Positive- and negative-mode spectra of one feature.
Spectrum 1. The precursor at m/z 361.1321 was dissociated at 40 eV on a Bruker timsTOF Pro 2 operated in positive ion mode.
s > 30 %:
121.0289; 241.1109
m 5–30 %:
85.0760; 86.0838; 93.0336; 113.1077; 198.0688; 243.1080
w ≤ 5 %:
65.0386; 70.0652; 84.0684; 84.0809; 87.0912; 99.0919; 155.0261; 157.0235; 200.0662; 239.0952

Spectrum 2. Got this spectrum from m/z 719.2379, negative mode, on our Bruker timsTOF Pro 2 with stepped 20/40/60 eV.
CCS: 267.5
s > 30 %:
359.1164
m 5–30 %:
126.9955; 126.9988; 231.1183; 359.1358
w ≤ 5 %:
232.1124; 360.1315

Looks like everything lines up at 360.1248 from 361.1321 as [M+H]+; 360.1226 from 719.2379 as [2M-H]- neutral.
{"formula": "C19H21ClN2O3", "fragments": "from the [2M-H]- precursor, 359.1164 C19H20ClN2O3-; 126.9955 C6H4ClO-", "smiles": "O=C(c1ccccc1O)N1CCN(CCOc2ccc(Cl)cc2)CC1"}
